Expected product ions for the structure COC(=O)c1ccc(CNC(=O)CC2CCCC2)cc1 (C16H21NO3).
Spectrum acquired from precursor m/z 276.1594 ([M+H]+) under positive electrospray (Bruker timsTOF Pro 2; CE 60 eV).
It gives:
77.0385, 30 C6H5+; 78.0463, 21 C6H6+; 89.0387, 13 C7H5+; 90.0467, 29 C7H6+; 91.0544, 28 C7H7+;
106.0417, 7 C7H6O+; 118.0416, 12 C8H6O+; 121.0653, 100 C8H9O+
CCS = 175.4
